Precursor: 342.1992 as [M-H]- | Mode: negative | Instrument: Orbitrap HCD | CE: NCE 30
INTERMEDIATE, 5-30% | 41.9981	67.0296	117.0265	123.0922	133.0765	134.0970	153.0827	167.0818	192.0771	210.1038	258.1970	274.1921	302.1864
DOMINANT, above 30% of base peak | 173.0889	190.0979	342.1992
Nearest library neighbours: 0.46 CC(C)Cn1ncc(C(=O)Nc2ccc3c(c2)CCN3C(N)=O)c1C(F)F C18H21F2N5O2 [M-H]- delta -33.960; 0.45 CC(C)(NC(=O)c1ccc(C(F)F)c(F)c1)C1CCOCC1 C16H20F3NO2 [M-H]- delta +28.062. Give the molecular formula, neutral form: C17H27F2N3O2. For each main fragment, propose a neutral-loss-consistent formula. 274.1921 C16H24N3O-; 190.0979 C10H12N3O-; 173.0889 C8H11F2N2-; 134.0970 C9H12N-; 41.9981 CNO-. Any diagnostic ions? 41.9981 = cyanate. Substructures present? amide, alcohol, pyrazole. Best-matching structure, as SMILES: CC(C)Cn1ncc(C(=O)NCC2(O)CCCCCC2)c1C(F)F.
